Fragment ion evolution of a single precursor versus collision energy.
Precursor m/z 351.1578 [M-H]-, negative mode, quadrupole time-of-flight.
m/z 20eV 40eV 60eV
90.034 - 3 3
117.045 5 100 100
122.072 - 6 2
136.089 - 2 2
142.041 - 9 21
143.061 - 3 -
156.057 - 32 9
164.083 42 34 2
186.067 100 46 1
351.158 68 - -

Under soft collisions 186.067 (C10H8N3O-) leads; under hard collisions 117.045 (C7H5N2-) leads.
{"fragments": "186.067 C10H8N3O-; 164.083 C8H10N3O-; 156.057 C9H6N3-; 142.041 C8H4N3-; 117.045 C7H5N2-", "formula": "C18H20N6O2", "smiles": "CN(C)c1nccc(C2CN(C(=O)c3n[nH]c4ccccc34)CCO2)n1", "name": "4-[4-(1H-indazole-3-carbonyl)morpholin-2-yl]-N,N-dimethylpyrimidin-2-amine"}
